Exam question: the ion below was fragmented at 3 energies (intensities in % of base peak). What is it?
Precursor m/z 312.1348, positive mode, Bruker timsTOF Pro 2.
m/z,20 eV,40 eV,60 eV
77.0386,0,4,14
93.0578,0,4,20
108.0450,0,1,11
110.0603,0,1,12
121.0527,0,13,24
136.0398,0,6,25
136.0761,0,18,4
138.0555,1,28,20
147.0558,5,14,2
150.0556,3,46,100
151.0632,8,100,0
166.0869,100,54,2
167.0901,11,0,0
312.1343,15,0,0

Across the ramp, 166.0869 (C9H12NO2+) is the base peak at the low end and 150.0556 (C8H8NO2+) at the high end.
{"adduct": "[M+H]+", "fragments": "166.0869 C9H12NO2+; 151.0632 C8H9NO2+; 150.0556 C8H8NO2+; 147.0558 C8H7N2O+; 138.0555 C7H8NO2+; 136.0761 C8H10NO+; 136.0398 C7H6NO2+; 121.0527 C7H7NO+", "formula": "C17H17N3O3", "smiles": "c1(-c2ccccc2)nnc(CNc2cc(OC)ccc2OC)o1"}
